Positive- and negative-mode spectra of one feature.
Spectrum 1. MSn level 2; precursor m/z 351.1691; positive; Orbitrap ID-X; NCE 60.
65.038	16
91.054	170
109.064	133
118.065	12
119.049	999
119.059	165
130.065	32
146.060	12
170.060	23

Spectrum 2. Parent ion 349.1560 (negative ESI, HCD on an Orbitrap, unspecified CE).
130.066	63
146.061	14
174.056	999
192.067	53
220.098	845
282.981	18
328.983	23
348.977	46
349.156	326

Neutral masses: 350.1618 from 351.1691 as [M+H]+, 350.1633 from 349.1560 as [M-H]-.
Top-ranked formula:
C21H22N2O3
Peak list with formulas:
from the [M+H]+ precursor, 130.065 C9H8N+, 119.049 C8H7O+, 91.054 C7H7+
Enter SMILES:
CCOC(=O)C(Cc1c[nH]c2ccccc12)NC(=O)c1ccc(C)cc1
